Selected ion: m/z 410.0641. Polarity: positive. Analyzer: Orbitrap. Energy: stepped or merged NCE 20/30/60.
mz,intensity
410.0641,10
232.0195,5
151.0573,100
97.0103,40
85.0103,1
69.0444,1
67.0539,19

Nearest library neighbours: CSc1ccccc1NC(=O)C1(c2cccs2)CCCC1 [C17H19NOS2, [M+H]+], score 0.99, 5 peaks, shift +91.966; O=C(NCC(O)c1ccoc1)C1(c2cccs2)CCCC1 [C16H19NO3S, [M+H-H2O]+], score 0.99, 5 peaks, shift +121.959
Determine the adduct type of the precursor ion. [M+H]+
Neutral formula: C19H20ClNO3S2
What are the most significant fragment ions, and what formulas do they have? 232.0195 C9H11ClNO2S+, 151.0573 C9H11S+, 97.0103 C5H5S+, 67.0539 C5H7+
Structure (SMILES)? O=C(N1CC(S(=O)(=O)c2ccc(Cl)cc2)C1)C1(c2cccs2)CCCC1
